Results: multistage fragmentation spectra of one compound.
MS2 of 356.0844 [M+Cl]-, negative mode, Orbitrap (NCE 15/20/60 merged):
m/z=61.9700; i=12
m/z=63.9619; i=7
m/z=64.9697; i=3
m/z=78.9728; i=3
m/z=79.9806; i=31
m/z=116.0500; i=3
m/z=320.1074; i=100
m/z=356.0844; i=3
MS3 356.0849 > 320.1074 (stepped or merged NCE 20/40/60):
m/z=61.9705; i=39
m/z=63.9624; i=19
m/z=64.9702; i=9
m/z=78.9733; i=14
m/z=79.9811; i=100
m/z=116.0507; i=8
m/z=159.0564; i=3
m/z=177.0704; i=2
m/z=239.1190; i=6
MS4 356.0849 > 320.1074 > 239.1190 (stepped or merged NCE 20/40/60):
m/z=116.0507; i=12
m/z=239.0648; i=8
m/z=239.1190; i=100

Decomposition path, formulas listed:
C15H19ClN3O3S- -(ClH)-> C15H18N3O3S- -(H3NO2S)-> C15H15N2O-
FORMULA: C15H19N3O3S
SMILES: NS(=O)(=O)CC1CCCN(C(=O)c2cc3ccccc3[nH]2)C1
